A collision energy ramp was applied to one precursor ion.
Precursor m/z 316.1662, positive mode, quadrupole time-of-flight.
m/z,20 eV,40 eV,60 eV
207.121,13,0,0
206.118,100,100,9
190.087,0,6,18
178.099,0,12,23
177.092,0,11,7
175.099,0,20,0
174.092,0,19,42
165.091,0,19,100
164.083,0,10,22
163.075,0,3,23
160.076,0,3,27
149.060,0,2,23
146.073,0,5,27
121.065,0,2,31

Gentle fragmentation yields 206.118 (C12H16NO2+) as the main ion, while stronger fragmentation makes 165.091 (C10H13O2+) the main ion.
Q: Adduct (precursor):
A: [M+H]+
Q: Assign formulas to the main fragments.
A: 206.118 C12H16NO2+; 190.087 C11H12NO2+; 178.099 C9H12N3O+; 177.092 C11H13O2+; 175.099 C11H13NO+; 174.092 C11H12NO+; 165.091 C10H13O2+; 164.083 C8H10N3O+
Q: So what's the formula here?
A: C17H21N3O3
Q: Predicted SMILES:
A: COc1cc2c(cc1OC)CN(Cc1nnc(C3CC3)o1)CC2
